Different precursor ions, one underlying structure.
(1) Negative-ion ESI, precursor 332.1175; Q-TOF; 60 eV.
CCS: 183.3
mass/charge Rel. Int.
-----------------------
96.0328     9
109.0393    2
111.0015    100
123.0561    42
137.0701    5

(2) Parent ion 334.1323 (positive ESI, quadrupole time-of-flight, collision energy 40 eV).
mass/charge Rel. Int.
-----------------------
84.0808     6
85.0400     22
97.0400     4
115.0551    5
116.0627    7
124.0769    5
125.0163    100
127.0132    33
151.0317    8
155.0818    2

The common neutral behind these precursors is 333.1248 from 332.1175 as [M-H]-, 333.1250 from 334.1323 as [M+H]+.
1. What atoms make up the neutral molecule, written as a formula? C17H20ClN3O2
2. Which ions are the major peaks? from the [M-H]- precursor, 137.0701 C7H9N2O-, 123.0561 C6H7N2O-, 111.0015 C6H4Cl-
3. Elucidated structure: Cc1noc(C(C)C)c1NC(=O)N1CCC1c1ccc(Cl)cc1
